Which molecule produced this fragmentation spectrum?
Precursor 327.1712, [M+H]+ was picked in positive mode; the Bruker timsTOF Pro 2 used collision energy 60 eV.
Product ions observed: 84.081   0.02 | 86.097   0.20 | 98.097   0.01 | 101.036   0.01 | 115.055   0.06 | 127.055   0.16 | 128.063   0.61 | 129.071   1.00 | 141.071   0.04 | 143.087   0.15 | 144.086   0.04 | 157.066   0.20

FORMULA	C19H22N2O3
GROUPS	amide, imide, benzene ring, piperidine
SMILES	O=C(CN1C(=O)CC2(CCc3ccccc32)C1=O)N1CCCCC1
